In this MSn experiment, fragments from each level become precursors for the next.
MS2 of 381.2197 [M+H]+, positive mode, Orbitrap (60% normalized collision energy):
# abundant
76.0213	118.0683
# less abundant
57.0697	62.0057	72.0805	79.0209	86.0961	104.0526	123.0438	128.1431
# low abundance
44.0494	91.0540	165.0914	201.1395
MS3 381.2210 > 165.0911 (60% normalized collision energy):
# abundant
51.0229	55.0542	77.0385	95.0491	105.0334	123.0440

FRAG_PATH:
C20H33N2O3S+ -(C10H20N2OS)-> C10H13O2+
What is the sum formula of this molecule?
C20H32N2O3S
Name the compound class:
Organoheterocyclic compounds > Coumarans
What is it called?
Carbosulfan
2D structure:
CCCCN(CCCC)SN(C)C(=O)Oc1cccc2c1OC(C)(C)C2
